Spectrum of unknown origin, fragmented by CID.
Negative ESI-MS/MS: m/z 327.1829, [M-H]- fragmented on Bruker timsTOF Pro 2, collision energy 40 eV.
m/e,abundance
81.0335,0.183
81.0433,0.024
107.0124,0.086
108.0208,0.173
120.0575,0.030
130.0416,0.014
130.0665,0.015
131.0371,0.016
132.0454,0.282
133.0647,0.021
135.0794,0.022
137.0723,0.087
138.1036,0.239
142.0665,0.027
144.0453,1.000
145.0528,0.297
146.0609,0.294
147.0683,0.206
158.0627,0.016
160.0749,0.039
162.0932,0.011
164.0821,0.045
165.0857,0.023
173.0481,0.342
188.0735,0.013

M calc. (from [M-H]-): 327.1829 + 1.0073 = 328.1902 Da
30 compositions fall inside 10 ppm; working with C18H24N4O2 (+0.8 ppm; RDBE 9).
Explaining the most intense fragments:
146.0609 C9H8NO-, loss of C9H15N3O
145.0528 C7H5N4-, loss of C11H18O2
144.0453 C9H6NO-, loss of C9H17N3O
138.1036 C7H12N3-, loss of C11H11NO2
132.0454 C8H6NO-, loss of C10H17N3O
Suggested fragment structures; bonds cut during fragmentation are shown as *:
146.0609 *Oc1cccc2c1CCN(*)C2
144.0453 *Oc1cccc2c1CCN(*)C2
138.1036 *Nc1cnn(CC(C)C)c1
Our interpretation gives 5-methoxy-N-[1-(2-methylpropyl)-1H-pyrazol-4-yl]-1,2,3,4-tetrahydroisoquinoline-2-carboxamide (C18H24N4O2): COc1cccc2c1CCN(C(=O)Nc1cnn(CC(C)C)c1)C2
